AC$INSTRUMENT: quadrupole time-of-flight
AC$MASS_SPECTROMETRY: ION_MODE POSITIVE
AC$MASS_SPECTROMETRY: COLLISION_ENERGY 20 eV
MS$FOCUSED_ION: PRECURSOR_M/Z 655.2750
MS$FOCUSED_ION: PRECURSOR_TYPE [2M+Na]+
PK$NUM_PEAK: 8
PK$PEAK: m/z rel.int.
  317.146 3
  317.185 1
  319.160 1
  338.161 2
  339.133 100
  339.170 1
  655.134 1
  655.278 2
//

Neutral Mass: 316.1423
Formula: C17H20N2O4
